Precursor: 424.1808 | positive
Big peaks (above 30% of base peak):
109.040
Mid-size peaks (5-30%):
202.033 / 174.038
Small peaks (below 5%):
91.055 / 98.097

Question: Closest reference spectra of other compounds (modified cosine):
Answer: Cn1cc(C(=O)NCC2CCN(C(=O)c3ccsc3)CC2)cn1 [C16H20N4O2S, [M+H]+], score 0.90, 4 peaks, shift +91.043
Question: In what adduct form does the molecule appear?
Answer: [M+H]+
Question: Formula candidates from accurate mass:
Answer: C16H31Cl2N7S (-0.8 ppm), C22H25N5O2S (+1.5 ppm), C15H29ClF3N3O5 (-3.0 ppm); 147 CHNOPSFCl formulas within 10 ppm
Question: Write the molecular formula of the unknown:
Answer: C22H25N5O2S
Question: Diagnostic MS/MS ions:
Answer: 91.055 = benzyl/tropylium
Question: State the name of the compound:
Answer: N-{[1-(2-benzyl-1,3-thiazole-5-carbonyl)piperidin-4-yl]methyl}-1-methyl-1H-pyrazole-4-carboxamide
Question: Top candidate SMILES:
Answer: Cn1cc(C(=O)NCC2CCN(C(=O)c3cnc(Cc4ccccc4)s3)CC2)cn1
Question: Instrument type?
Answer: Bruker timsTOF Pro 2
Question: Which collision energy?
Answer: 40 eV
Question: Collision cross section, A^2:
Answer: 206.1
